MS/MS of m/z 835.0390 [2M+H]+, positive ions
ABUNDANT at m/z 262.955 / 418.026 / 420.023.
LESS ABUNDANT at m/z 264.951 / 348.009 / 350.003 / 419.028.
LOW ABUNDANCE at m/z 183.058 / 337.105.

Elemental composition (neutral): C16H11ClF3N3O3S. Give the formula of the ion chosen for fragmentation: C32H23Cl2F6N6O6S2+. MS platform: Bruker timsTOF Pro 2. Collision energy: stepped 20/40/60 eV. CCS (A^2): 254.6.
